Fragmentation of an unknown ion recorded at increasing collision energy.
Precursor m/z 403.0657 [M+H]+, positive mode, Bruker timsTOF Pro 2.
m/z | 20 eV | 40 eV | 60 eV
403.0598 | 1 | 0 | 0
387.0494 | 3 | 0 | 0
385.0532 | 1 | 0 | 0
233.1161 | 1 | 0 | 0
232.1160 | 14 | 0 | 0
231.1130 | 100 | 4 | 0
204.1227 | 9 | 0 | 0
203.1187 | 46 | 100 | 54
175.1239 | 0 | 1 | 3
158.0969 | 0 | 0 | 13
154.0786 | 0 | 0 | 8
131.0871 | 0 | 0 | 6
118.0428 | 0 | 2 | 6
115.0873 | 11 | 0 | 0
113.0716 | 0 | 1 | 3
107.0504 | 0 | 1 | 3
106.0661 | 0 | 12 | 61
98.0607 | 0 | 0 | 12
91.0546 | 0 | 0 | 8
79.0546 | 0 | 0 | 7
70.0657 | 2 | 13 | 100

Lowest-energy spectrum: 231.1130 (C13H15N2O2+) on top. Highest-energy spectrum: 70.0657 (C4H8N+) on top.
Q: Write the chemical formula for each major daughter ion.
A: 231.1130 C13H15N2O2+, 203.1187 C12H15N2O+, 158.0969 C11H12N+, 115.0873 C5H11N2O+, 106.0661 C7H8N+, 98.0607 C5H8NO+, 70.0657 C4H8N+
Q: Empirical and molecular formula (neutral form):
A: C19H19BrN2O3
Q: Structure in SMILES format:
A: O=C1NCCCC1NC(=O)C(Oc1ccc(Br)cc1)c1ccccc1
